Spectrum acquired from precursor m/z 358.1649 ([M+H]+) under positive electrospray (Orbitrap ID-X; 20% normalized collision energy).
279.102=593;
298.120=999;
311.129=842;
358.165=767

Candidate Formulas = C20H23NO5 (0.0 ppm), C10H21F2N7O5 (+1.1 ppm), C13H26ClF2N5S (+3.0 ppm), C13H21ClFN9 (-4.5 ppm); 27 CHNOPSFCl formulas within 5 ppm
Formula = C20H23NO5
Fragments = 311.129 C19H19O4+; 298.120 C18H18O4+; 279.102 C18H15O3+
Rdbe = 10
Class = Aporphines
Smiles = COc1cc2c(cc1O)CC1c3c(cc(OC)c(OC)c3-2)CC[N+]1(C)[O-]
Name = Rogersine beta-N-oxide
